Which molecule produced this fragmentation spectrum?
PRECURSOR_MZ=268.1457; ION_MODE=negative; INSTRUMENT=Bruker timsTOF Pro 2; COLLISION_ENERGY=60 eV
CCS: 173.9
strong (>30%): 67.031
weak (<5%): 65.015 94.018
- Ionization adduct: [M-H]-
- Neutral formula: C16H19N3O
- Structure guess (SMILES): CC1CCCc2ccccc2C1NC(=O)c1cn[nH]c1
